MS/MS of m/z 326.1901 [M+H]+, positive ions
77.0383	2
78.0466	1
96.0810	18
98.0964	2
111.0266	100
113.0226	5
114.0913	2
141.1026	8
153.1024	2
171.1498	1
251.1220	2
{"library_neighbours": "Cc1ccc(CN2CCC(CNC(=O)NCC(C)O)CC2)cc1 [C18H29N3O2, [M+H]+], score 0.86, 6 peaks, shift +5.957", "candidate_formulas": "C14H21F2N7 (+0.5 ppm), C9H27N9S2 (-0.8 ppm), C16H27N3O2S (+1.3 ppm), C15H29ClFNO3 (+2.5 ppm), C12H23N9S (+9.6 ppm); 26 CHNOPSFCl formulas within 10 ppm", "formula": "C16H27N3O2S", "precursor_ion": "C16H28N3O2S+", "fragments": "141.1026 C7H13N2O+; 111.0266 C6H7S+; 96.0810 C6H10N+", "groups": "amide; alcohol; tertiary amine; pyrrolidine; thiophene", "smiles": "Cc1ccc(CNC(=O)CN2CCC(N(C)CCO)C2C)s1", "instrument": "Bruker timsTOF Pro 2", "collision_energy": "40 eV", "ccs": "177.6"}
